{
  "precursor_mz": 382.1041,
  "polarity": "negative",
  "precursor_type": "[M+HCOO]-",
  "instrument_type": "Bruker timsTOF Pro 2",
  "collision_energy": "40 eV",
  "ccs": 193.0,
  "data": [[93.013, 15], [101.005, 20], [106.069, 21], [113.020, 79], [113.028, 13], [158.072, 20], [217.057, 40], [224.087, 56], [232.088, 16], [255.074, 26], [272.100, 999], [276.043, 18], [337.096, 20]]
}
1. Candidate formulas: C16H17F2N3OS (-0.4 ppm), C11H21ClN5O3P (-3.4 ppm), C11H20N3O7P (+6.0 ppm), C9H22F2N3O4PS (+6.6 ppm), C8H22ClFN5O4P (-6.8 ppm); 72 CHNOPSFCl formulas within 10 ppm
2. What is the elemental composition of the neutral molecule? C16H17F2N3OS
3. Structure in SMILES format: CS(=O)C1(CNc2ccc(-c3c(F)cccc3F)nn2)CCC1
